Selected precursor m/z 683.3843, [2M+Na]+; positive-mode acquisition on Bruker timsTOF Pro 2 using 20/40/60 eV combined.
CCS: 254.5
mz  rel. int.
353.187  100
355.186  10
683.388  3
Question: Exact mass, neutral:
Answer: 330.1977
Question: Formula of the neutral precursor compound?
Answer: C16H30N2O3S
